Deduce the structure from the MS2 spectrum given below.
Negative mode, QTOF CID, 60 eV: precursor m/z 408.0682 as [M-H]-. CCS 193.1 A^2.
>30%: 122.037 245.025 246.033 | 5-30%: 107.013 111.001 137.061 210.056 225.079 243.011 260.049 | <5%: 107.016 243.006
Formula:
C19H20ClNO5S
List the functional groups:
amide, methoxy, benzene ring, aryl chloride
Proposed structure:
O(C)c1cc(CNC(=O)C2(S(=O)(=O)c3ccc(Cl)cc3)CC2)ccc1OC
